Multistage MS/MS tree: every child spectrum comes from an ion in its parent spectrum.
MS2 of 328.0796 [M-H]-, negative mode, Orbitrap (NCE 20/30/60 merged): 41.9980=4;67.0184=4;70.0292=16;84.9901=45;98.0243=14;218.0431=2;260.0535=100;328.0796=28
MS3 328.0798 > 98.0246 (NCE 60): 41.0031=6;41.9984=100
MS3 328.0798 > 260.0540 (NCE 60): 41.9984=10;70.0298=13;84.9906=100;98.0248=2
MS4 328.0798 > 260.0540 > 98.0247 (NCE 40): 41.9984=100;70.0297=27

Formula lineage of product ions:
C15H13F3NO4- -(C11H9F3O2)-> C4H4NO2-
C15H13F3NO4- -(C4H4O)-> C11H9F3NO3- -(C7H5F3O)-> C4H4NO2-
Based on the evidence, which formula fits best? C15H14F3NO4
What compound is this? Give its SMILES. CC(O)(CNC(=O)c1ccc(OC(F)(F)F)cc1)c1ccco1
